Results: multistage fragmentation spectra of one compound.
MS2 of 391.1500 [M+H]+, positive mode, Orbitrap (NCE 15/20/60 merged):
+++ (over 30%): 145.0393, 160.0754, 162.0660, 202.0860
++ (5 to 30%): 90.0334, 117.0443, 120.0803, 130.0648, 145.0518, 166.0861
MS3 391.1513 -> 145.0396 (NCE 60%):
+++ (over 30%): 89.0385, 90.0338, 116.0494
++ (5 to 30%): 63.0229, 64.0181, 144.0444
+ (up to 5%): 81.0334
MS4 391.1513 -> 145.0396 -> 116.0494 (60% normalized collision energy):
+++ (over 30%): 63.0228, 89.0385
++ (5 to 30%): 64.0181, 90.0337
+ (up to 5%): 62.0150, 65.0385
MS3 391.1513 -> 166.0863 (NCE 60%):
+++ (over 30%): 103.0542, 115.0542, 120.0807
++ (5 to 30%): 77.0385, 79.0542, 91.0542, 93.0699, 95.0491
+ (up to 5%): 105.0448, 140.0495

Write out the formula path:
C20H19N6O3+ -(C11H7N5O)-> C9H12NO2+
Q: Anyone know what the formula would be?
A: C20H18N6O3
Q: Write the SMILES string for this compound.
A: c1cccc(C(=O)NC(Cc2c[nH]c3ccccc23)C(=O)OC)c1-n1cnnn1
